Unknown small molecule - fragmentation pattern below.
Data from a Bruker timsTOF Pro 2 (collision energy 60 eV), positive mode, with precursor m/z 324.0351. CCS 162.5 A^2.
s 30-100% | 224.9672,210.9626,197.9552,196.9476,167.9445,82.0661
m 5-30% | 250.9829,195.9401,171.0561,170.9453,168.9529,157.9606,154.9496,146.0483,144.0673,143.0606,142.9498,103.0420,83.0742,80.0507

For [M+H]+ the neutral molecule weighs 324.0351 - 1.0073 = 323.0278.
Elemental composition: C13H14BrN3O2, +2.7 ppm, RDBE 8.
Interpretation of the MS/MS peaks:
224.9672 C8H6BrN2O+, loss of C5H9NO
197.9552 C7H5BrNO+, loss of C6H10N2O
196.9476 C7H4BrNO+, loss of C6H11N2O
195.9401 C7H3BrNO+, loss of C6H12N2O
168.9529 C6H4BrN+, loss of C7H11N2O2
167.9445 C6H3BrN+, loss of C7H12N2O2
146.0483 C8H6N2O+, loss of C5H9BrNO
83.0742 C5H9N+, loss of C8H6BrN2O2
82.0661 C5H8N+, loss of C8H7BrN2O2
Which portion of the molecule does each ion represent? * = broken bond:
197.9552 *c1noc2ccc(Br)cc12
196.9476 *c1noc2ccc(Br)cc12
195.9401 *c1noc2ccc(Br)cc12
83.0742 *C1CCCN(*)C1
Spectrum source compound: NC(=O)C1CCCN(c2noc3ccc(Br)cc23)C1, C13H14BrN3O2.
